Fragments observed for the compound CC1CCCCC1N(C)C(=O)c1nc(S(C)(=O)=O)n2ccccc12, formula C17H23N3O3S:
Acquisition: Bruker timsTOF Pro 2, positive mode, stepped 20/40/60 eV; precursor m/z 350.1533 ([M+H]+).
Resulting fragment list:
strong (>30%): 223.0177 254.0597 [C10H12N3O3S+]
medium (5-30%): 97.1018 [C7H13+] 116.0375 [C7H4N2+] 117.0452 [C7H5N2+] 144.0325 [C8H4N2O+] 145.0403 [C8H5N2O+] 225.0147
weak (<5%): 78.9851 [CH3O2S+] 90.0344 104.0376 256.0566
CCS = 181.7
